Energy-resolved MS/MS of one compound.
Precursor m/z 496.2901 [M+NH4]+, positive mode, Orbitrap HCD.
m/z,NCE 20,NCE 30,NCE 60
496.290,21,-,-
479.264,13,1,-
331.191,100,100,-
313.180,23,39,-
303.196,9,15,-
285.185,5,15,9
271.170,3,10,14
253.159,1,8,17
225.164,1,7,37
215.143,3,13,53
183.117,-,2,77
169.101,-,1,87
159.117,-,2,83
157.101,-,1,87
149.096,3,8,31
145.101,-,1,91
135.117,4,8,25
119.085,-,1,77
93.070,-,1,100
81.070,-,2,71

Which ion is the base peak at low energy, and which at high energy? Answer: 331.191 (C20H27O4+) and 93.070 (C7H9+), respectively.
{"fragments": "479.264 C26H39O8+; 331.191 C20H27O4+; 313.180 C20H25O3+; 303.196 C19H27O3+; 285.185 C19H25O2+; 271.170 C18H23O2+; 253.159 C18H21O+; 225.164 C17H21+", "formula": "C26H38O8", "class": "Naphthopyrans", "smiles": "CC(=O)OC1C(OC(=O)C(C)C)C2(C)OC3(CCC2(C)C2CCCC4(CO4)C12C)COC(=O)C3"}
